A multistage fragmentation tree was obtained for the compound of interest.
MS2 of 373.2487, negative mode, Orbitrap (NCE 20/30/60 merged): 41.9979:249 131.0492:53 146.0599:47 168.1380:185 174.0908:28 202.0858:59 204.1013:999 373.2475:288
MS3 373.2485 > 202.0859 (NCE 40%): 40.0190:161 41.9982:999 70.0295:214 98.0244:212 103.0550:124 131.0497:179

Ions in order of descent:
C22H33N2O3- -(C10H21NO)-> C12H12NO2-
- Which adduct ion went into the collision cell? [M-H]-
- Which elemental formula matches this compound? C22H34N2O3
- Structure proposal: c1ccc(CC(NC(=O)C2CCC(C(C)C)CC2)C(=O)NC(C)CO)cc1
